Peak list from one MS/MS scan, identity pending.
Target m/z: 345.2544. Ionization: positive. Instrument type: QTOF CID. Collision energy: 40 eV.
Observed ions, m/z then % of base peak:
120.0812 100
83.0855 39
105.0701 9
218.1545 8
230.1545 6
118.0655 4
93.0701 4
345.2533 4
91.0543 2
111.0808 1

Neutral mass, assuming [M+H]+: 345.2544 - 1.0073 = 344.2471 Da.
Within 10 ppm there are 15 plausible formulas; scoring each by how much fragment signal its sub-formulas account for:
C21H32N2O2 +2.2 ppm, 100%
C14H29FN8O +6.6 ppm, 93%
C17H28N8 +10.0 ppm, 91%
Result: C21H32N2O2 explains the most MS/MS signal at +2.2 ppm, RDBE 7.
Key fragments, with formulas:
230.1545 C15H20NO+, loss of C6H13NO
218.1545 C14H20NO+, loss of C7H13NO
120.0812 C8H10N+, loss of C13H23NO2
105.0701 C8H9+, loss of C13H24N2O2
83.0855 C6H11+, loss of C15H22N2O2
Formula C21H32N2O2 - structure CC1CN(Cc2ccccc2CNC(=O)C2CCCCC2)CC(C)O1.
